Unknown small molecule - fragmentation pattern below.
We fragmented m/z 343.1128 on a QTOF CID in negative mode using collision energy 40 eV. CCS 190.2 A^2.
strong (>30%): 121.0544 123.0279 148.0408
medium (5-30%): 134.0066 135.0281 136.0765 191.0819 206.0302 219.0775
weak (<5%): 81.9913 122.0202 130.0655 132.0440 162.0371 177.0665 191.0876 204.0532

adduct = [M-H]-
formula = C18H20N2O3S
smiles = COc1ccc(C)cc1NC(=O)CNC(=O)c1cc2c(s1)CCC2
